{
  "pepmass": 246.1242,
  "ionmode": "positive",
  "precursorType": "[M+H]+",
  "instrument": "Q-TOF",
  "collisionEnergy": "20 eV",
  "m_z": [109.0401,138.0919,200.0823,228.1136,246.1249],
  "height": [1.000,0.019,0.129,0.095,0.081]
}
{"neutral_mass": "245.1164", "formula": "C13H15N3O2", "fragments": "228.1136 C13H14N3O+; 200.0823 C11H10N3O+; 109.0401 C5H5N2O+", "groups": "amide; benzene ring; pyrazole", "smiles": "CCOc1ccccc1NC(=O)c1cc(C)n[nH]1"}
